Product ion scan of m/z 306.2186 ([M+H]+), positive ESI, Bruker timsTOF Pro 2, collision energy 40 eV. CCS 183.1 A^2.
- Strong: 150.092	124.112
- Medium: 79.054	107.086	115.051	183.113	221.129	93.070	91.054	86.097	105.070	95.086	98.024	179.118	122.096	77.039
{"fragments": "221.129 C12H17N2O2+, 183.113 C9H15N2O2+, 150.092 C9H12NO+, 124.112 C8H14N+, 115.051 C4H7N2O2+, 107.086 C8H11+, 93.070 C7H9+, 79.054 C6H7+", "formula": "C17H27N3O2", "rdbe": "6", "groups": "amide; urea; pyrrolidine", "smiles": "C1C2CC=CCC2CN1C(=O)NCCC(=O)NC1CCCC1", "name": "3-[(2,3,3a,4,7,7a-hexahydro-1H-isoindole-2-carbonyl)amino]-N-cyclopentylpropanamide"}
